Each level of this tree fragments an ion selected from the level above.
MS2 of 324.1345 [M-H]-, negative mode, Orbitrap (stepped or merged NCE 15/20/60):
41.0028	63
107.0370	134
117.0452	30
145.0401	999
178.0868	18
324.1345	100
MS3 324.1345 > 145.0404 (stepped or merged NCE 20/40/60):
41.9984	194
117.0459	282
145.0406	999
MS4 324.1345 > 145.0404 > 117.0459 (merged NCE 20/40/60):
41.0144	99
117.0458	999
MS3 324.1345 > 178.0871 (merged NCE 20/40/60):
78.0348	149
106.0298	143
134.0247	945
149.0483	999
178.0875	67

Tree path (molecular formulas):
C18H18N3O3- -(C10H13NO2)-> C8H5N2O- -(CO)-> C7H5N2-
C18H18N3O3- -(C8H6N2O)-> C10H12NO2-
formula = C18H19N3O3
smiles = CCOc1ccc(NC(=O)CC2Nc3ccccc3NC2=O)cc1
